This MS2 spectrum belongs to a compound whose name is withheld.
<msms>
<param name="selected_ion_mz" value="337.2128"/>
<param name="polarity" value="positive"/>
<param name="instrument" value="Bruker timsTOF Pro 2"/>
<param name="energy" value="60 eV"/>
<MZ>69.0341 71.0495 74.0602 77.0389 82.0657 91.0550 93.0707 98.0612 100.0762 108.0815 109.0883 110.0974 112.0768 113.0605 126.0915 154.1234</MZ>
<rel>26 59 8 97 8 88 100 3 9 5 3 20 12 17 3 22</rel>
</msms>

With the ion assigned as [M+H]+, the free molecule has mass 337.2128 - 1.0073 = 336.2055.
Only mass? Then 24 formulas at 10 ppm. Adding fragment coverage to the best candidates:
C18H28N2O4 +1.8 ppm, 100%
C19H24N6 -2.1 ppm, 74%
C16H25FN6O -5.5 ppm, 97%
C18H29ClN4 -7.6 ppm, 74%
C14H24N8O2 +9.8 ppm, 100%
While C18H28N2O4 and C14H24N8O2 explain an equal share of the peaks, the assignment goes to C18H28N2O4 (+1.8 ppm, RDBE 6).
Top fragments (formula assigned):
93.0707 C7H9+, loss of C11H20N2O4
91.0550 C7H7+, loss of C11H22N2O4
77.0389 C6H5+, loss of C12H24N2O4
71.0495 C4H7O+, loss of C14H22N2O3
69.0341 C4H5O+, loss of C14H24N2O3
Substructure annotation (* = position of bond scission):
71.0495 *C1CCCO1
69.0341 *C(=O)C1CC1
Identity: N-{4-cyclopropanecarbonyl-1-oxa-4-azaspiro[5.5]undecan-9-yl}oxolane-2-carboxamide, C18H28N2O4, structure O=C(NC1CCC2(CC1)CN(C(=O)C1CC1)CCO2)C1CCCO1.
